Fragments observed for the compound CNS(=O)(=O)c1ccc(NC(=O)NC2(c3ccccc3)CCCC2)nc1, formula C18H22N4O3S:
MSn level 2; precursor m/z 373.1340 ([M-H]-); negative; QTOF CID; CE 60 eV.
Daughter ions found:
mz = np.array([77.964, 92.038, 93.045, 108.032, 155.999, 186.035])
intensity = np.array([3.7, 23.9, 100.0, 20.7, 4.7, 21.6])
